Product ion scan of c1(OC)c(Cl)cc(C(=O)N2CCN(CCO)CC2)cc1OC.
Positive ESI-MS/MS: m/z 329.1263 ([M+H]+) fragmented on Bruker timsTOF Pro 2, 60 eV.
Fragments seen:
| n | MZ | height % |
| :--- | :--- | :--- |
| 1 | 65.039 | 21 |
| 2 | 75.023 | 21 |
| 3 | 77.039 | 84 |
| 4 | 78.046 | 26 |
| 5 | 79.054 | 27 |
| 6 | 93.034 | 35 |
| 7 | 100.008 | 45 |
| 8 | 108.058 | 72 |
| 9 | 111.001 | 61 |
| 10 | 121.029 | 45 |
| 11 | 125.988 | 48 |
| 12 | 128.003 | 44 |
| 13 | 136.053 | 24 |
| 14 | 140.975 | 27 |
| 15 | 154.990 | 97 |
| 16 | 155.998 | 100 |
| 17 | 199.016 | 41 |
Collision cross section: 185.0
